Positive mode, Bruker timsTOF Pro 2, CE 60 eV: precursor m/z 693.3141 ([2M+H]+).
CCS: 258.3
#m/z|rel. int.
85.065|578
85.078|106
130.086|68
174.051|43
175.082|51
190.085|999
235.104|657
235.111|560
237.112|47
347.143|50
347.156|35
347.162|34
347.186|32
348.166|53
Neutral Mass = 346.1529
Formula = C18H22N2O5
Fragments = 190.085 C11H12NO2+; 85.078 C4H9N2+; 85.065 C5H9O+
Rdbe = 9
Smiles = COC(=O)c1ccc2c(c1)CCC(NC(=O)C1CCCCO1)C(=O)N2
Name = methyl 3-(oxane-2-amido)-2-oxo-2,3,4,5-tetrahydro-1H-1-benzazepine-7-carboxylate
